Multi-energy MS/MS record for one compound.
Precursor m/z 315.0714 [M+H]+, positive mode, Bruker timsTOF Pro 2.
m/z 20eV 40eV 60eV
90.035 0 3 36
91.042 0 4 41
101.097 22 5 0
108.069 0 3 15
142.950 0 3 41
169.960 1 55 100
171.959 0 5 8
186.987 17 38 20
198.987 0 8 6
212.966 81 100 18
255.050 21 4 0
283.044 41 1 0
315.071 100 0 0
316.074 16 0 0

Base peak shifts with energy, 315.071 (C13H20BrN2O2+) first, then 169.960 (C6H5BrN+) at the top of the ramp.
Fragmentation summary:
283.044 C12H16BrN2O+, 255.050 C11H16BrN2+, 212.966 C7H6BrN2O+, 186.987 C6H8BrN2+, 169.960 C6H5BrN+, 108.069 C6H8N2+, 101.097 C6H13O+, 91.042 C6H5N+
Neutral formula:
C13H19BrN2O2
In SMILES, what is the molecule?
CC(CC)C(OC)C(=O)Nc1cc(C)c(Br)cn1
